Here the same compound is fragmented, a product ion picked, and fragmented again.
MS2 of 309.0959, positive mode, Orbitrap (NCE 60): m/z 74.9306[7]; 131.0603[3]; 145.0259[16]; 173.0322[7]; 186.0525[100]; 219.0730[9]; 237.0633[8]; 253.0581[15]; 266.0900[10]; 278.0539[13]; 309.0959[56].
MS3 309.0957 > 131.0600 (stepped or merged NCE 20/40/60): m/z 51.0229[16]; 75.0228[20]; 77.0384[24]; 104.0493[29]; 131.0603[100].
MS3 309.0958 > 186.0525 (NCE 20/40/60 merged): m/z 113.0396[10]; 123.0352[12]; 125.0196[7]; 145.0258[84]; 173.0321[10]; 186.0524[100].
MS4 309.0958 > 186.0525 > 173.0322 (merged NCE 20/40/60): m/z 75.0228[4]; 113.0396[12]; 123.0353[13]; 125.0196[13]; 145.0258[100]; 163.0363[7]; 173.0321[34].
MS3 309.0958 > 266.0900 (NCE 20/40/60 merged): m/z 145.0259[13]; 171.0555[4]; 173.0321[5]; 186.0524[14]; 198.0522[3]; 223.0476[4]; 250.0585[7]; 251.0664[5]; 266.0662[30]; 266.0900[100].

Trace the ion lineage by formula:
C14H12F3N4O+ -(CHNO)-> C13H11F3N3+
ADDUCT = [M+H]+
FORMULA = C14H11F3N4O
NAME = 3,4-dimethyl-2-(3-(trifluoromethyl)phenyl)-2H-pyrazolo[3,4-d]pyridazin-7(6H)-one
SMILES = c1(C)n[nH]c(=O)c2nn(-c3cccc(C(F)(F)F)c3)c(C)c12
